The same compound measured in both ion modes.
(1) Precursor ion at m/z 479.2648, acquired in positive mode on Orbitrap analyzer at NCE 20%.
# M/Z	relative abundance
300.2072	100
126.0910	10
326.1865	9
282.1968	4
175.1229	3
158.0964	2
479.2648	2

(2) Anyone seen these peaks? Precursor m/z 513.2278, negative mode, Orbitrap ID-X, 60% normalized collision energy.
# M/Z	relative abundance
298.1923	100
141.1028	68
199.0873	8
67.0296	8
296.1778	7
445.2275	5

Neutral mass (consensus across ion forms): 478.2575 from 479.2648 as [M+H]+, 478.2584 from 513.2278 as [M+Cl]-
- Anyone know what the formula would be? C27H34N4O4
- Major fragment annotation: from the [M+H]+ precursor, 326.1865 C19H24N3O2+; 300.2072 C18H26N3O+; 282.1968 C18H24N3+; 126.0910 C7H12NO+
- Structure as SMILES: COC(=O)c1c(C)[nH]c(C(=O)N2CCC(CC(=O)NCCc3c[nH]c4ccc(C)cc34)CC2)c1C
